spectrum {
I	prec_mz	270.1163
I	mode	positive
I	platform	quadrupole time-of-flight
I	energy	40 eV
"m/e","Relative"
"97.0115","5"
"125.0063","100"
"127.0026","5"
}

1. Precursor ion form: [M+H]+
2. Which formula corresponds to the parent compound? C13H19NO3S
3. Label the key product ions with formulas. 125.0063 C6H5OS+, 97.0115 C5H5S+
4. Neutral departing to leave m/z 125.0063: C7H15NO2
5. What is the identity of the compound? 2-ethyl-2-{[(3-methylthiophen-2-yl)formamido]methyl}butanoic acid
6. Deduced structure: N(CC(CC)(CC)C(=O)O)C(=O)c1sccc1C
